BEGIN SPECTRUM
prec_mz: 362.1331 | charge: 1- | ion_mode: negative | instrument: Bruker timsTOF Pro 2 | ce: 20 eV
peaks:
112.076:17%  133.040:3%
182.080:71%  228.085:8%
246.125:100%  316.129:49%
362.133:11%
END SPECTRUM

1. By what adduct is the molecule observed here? [M+HCOO]-
2. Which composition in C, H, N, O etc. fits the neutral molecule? C14H18F3N3O2
3. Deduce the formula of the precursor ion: C15H19F3N3O4-
4. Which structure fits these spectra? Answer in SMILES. O=C(NCc1cccnc1)N1CCC(C(O)C(F)(F)F)CC1
